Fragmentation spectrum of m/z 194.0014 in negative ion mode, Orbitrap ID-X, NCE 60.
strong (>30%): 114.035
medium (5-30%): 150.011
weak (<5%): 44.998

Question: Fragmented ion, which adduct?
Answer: [M-H]-
Question: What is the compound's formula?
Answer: C9H6ClNO2
Question: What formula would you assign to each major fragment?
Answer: 150.011 C8H5ClN-; 114.035 C8H4N-
Question: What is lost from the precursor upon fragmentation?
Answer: CO2 (carbon dioxide) to 150.011
Question: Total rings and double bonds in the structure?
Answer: 7
Question: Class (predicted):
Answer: Organoheterocyclic compounds / Indoles and derivatives
Question: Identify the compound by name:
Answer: 5-Chloroindole-2-carboxylic acid
Question: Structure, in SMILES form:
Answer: O=C(O)c1cc2cc(Cl)ccc2[nH]1
